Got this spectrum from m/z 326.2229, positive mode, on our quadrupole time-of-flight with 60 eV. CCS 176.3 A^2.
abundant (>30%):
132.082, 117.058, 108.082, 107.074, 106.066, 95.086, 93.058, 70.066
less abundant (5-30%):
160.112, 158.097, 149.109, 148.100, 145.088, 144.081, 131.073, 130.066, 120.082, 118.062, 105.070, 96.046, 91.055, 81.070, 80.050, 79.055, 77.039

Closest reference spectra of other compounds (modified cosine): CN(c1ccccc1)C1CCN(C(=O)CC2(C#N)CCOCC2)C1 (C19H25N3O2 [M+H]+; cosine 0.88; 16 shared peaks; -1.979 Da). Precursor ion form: [M+H]+. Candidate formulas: C20H27N3O (+0.6 ppm), C14H32ClN3O3 (+7.4 ppm), C12H28FN5O4 (+9.5 ppm), C17H31N3OS (-9.7 ppm); 17 CHNOPSFCl formulas within 10 ppm. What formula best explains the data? C20H27N3O. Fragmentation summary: 132.082 C9H10N+, 117.058 C8H7N+, 95.086 C7H11+, 93.058 C6H7N+, 70.066 C4H8N+. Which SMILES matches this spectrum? C1CCCCC1(C#N)CC(=O)N1CCC(N(C)c2ccccc2)C1.
